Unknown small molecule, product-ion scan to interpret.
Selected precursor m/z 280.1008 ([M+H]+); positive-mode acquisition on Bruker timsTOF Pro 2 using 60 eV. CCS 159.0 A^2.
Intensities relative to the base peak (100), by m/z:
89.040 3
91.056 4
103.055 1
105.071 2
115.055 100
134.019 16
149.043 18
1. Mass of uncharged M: 279.0929
2. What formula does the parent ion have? C14H18NO3S+
3. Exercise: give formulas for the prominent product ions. 149.043 C9H9S+; 134.019 C8H6S+; 115.055 C9H7+
4. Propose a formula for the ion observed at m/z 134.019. C8H6S+
5. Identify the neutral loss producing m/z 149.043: C5H9NO3
6. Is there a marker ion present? 91.056 = benzyl/tropylium
7. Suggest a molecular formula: C14H17NO3S
8. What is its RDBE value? 7
9. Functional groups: carboxylic acid; amide; thioether; benzene ring
10. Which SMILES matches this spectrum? CN(CCC(=O)O)C(=O)C1SCCc2ccccc21
